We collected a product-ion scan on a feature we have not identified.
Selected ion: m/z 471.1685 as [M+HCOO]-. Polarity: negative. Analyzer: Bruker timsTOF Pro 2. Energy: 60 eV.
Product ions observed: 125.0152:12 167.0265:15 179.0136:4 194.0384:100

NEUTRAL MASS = 426.1710
FORMULA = C24H27ClN2O3
SMILES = COCc1ccc(C(=O)N2CCC3(CC(NC(=O)c4ccc(C)c(Cl)c4)C3)C2)cc1
NAME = 3-chloro-N-{6-[4-(methoxymethyl)benzoyl]-6-azaspiro[3.4]octan-2-yl}-4-methylbenzamide
